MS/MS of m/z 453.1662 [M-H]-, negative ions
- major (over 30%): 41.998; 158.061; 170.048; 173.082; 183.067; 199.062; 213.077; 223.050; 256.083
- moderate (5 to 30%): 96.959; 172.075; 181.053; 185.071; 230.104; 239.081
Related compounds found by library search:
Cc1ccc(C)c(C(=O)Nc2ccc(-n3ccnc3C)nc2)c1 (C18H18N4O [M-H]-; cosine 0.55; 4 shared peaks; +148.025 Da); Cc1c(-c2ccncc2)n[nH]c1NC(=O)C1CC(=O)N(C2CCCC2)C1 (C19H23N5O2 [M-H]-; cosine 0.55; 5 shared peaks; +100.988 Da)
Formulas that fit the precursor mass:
C25H27FN2O3S (+1.8 ppm), C25H22N6O3 (-4.1 ppm), C22H31O8P (-4.8 ppm); 122 CHNOPSFCl formulas within 5 ppm
Deduce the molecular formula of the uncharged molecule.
C25H22N6O3
Precursor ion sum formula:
C25H21N6O3-
Key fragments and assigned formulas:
213.077 C11H9N4O-, 173.082 C9H9N4-, 41.998 CNO-
What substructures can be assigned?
amide, imide, urea, benzene ring
Structure, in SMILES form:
Cc1nc(-c2ccc(NC(=O)CN3C(=O)NC(C)(c4ccc5ccccc5c4)C3=O)cc2)n[nH]1
MS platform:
Orbitrap ID-X
Which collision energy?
NCE 60%
